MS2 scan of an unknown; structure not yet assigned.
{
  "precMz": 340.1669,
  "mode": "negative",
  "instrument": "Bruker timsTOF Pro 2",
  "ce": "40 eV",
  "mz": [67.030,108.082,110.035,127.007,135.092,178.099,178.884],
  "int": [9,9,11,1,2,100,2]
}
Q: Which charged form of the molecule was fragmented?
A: [M-H]-
Q: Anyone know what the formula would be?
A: C19H23N3O3
Q: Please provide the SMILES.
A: CC(CNC(=O)c1ccnn1C1CCCC1)(C(=O)O)c1ccccc1
